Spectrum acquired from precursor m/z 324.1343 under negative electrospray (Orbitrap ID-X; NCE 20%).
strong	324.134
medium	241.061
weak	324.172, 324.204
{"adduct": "[M-H]-", "formula": "C18H19N3O3", "rdbe": "11", "smiles": "COc1ccc2nccc(C(=O)Nc3cc(C(C)(C)C)no3)c2c1"}
